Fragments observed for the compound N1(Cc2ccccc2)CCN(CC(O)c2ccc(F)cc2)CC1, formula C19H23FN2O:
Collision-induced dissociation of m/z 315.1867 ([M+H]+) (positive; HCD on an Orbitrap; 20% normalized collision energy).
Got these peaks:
strong (>30%): 297.177 [C19H22FN2+] 315.187 [C19H24FN2O+]
medium (5-30%): 178.103 [C11H13FN+] 206.121 [C12H15FN2+]
weak (<5%): 91.054 [C7H7+] 146.096 [C10H12N+]
